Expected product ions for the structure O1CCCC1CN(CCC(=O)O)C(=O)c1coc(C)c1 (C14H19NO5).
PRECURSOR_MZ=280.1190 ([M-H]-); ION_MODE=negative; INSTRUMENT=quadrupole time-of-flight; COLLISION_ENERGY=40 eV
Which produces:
208.0982:36[C11H14NO3-] 124.0398:20[C6H6NO2-] 81.0351:100[C5H5O-]
CCS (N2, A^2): 171.1
